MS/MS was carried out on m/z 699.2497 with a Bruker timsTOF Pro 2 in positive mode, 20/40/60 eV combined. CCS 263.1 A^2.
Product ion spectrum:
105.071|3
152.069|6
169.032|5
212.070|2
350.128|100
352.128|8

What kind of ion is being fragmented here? [2M+H]+. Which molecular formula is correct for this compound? C15H19N5O3S. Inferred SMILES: Cc1ccc(S(=O)(=O)N(C)Cc2nnc3n2CCNC3=O)c(C)c1.
